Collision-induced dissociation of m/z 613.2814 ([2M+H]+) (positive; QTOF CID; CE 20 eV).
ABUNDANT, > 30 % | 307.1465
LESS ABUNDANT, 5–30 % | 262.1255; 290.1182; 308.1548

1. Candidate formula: C16H19FN2O3
2. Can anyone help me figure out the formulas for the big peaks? 290.1182 C16H17FNO3+
3. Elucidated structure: COC1CC(C(N)=O)N(C(=O)CC=Cc2ccccc2F)C1
